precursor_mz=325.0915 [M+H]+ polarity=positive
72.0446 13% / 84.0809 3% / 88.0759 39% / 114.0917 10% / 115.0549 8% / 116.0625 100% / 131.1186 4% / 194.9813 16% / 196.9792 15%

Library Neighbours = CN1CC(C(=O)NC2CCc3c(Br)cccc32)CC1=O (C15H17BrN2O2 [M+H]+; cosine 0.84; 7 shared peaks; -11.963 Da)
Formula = C15H21BrN2O
Fragments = 194.9813 C9H8Br+, 116.0625 C9H8+, 88.0759 C4H10NO+
Smiles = CC(CC(=O)N(C)C)NC1CCc2c(Br)cccc21
Instrument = Bruker timsTOF Pro 2
Collision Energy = 40 eV
Ccs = 169.1
